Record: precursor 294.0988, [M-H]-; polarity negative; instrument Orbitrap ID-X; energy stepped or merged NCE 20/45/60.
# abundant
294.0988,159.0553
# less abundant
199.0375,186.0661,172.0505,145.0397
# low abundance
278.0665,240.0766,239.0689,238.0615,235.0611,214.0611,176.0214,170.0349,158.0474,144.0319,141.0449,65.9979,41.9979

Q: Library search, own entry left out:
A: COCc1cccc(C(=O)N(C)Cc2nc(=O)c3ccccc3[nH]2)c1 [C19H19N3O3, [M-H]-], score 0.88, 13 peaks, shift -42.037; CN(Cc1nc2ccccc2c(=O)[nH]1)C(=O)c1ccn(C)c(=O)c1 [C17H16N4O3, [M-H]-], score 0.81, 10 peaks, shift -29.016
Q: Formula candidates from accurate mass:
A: C15H21NOS2 (-1.3 ppm), C11H18FNO7 (-2.2 ppm), C15H13N5O2 (-2.9 ppm), C8H18F4N3O2P (-4.1 ppm); 14 CHNOPSFCl formulas within 5 ppm
Q: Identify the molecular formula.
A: C15H13N5O2
Q: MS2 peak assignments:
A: 214.0611 C11H8N3O2-, 199.0375 C10H5N3O2-, 186.0661 C10H8N3O-, 172.0505 C9H6N3O-, 159.0553 C9H7N2O-, 145.0397 C8H5N2O-, 41.9979 CNO-
Q: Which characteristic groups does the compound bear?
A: amide, benzene ring, pyrimidine
Q: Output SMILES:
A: CN(Cc1nc(=O)c2ccccc2[nH]1)C(=O)c1cnccn1
